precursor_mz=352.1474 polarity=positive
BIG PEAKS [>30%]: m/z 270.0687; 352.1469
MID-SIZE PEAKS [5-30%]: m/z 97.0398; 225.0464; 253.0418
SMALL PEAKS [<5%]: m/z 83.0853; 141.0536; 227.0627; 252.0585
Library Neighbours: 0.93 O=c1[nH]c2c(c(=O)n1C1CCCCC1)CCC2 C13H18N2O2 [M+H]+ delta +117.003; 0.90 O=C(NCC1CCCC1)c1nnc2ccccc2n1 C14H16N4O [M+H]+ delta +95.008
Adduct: [M+H]+
Formula: C17H19F2N3O3
Fragments: 270.0687 C11H10F2N3O3+, 253.0418 C11H7F2N2O3+, 227.0627 C10H9F2N2O2+, 225.0464 C10H7F2N2O2+, 97.0398 C4H5N2O+, 83.0853 C6H11+
Smiles: O=C(Cc1noc(COc2cc(F)cc(F)c2)n1)NC1CCCCC1
Name: N-cyclohexyl-2-{5-[(3,5-difluorophenoxy)methyl]-1,2,4-oxadiazol-3-yl}acetamide
Instrument: Bruker timsTOF Pro 2
Collision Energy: 20 eV
Ccs: 186.4
